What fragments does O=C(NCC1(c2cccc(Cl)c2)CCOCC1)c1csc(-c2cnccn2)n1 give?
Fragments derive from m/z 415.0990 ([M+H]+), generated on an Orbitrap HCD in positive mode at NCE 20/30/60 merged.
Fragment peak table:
high:
125.0151 [C7H6Cl+]	207.0338 [C8H7N4OS+]	208.0177
mid:
128.0618 [C10H8+]	129.0696 [C10H9+]	130.0773 [C10H10+]	139.0309 [C8H8Cl+]	145.0645 [C10H9O+]	156.0932 [C12H12+]	162.0119 [C7H4N3S+]	163.0310 [C10H8Cl+]	165.0467 [C10H10Cl+]	179.0624 [C11H12Cl+]	189.0229 [C8H5N4S+]	190.0180 [C11H7ClO+]	191.0624 [C12H12Cl+]	219.0338 [C9H7N4OS+]	415.0991 [C20H20ClN4O2S+]
low:
135.0009	180.0225
